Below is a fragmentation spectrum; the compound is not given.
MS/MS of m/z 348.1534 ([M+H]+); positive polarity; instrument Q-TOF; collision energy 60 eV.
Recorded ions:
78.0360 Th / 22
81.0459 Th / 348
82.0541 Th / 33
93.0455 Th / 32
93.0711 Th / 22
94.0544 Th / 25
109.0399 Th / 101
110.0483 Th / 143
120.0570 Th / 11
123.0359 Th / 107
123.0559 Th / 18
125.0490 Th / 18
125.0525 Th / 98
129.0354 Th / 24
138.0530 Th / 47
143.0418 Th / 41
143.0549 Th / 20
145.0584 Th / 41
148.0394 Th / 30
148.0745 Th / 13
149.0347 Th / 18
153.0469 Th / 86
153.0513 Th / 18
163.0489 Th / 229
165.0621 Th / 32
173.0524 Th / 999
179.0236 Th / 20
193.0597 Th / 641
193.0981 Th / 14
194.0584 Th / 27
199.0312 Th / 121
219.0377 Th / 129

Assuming [M+H]+, subtracting the adduct gives 348.1534 - 1.0073 = 347.1461 Da for the neutral.
Within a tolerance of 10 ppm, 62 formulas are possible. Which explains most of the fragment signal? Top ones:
C16H24F2NO3P -0.2 ppm, 95%
C15H20F3N3O3 +1.3 ppm, 99%
C10H18FN9O4 -1.3 ppm, 95%
C15H23F2N3O2S -5.1 ppm, 95%
Fragment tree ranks C15H20F3N3O3 first (+1.3 ppm, RDBE 6).
Assigned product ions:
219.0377 C8H6F3N2O2+, loss of C7H15NO
199.0312 C8H5F2N2O2+, loss of C7H16FNO
173.0524 C7H7F2N2O+, loss of C8H14FNO2
165.0621 C6H8F3N2+, loss of C9H13NO3
163.0489 C6H6F3N2+, loss of C9H15NO3
143.0418 C6H5F2N2+, loss of C9H16FNO3
109.0399 C5H5N2O+, loss of C10H16F3NO2
82.0541 C4H6N2+, loss of C11H15F3NO3
Substructure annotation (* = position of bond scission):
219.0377 *C(=O)Nc1cccn(CC(F)(F)F)c1=O
109.0399 *Nc1cccn(*)c1=O
Everything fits CC(NC(=O)Nc1cccn(CC(F)(F)F)c1=O)C1CCOCC1, a C15H20F3N3O3 molecule.
